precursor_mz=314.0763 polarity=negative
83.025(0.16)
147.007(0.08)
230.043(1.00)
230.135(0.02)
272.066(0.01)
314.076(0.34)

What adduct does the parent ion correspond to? [M-H]-. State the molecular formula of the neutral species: C13H12F3N3O3. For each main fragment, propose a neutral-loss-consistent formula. 230.043 C10H7F3NO2-, 147.007 C6H2F3O-, 83.025 C3H3N2O-. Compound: 2,4,5-trifluoro-3-hydroxy-N-[1-(5-methyl-1,2,4-oxadiazol-3-yl)propyl]benzamide. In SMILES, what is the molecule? CCC(NC(=O)c1cc(F)c(F)c(O)c1F)c1noc(C)n1. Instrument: Bruker timsTOF Pro 2. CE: 20 eV. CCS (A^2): 173.3.
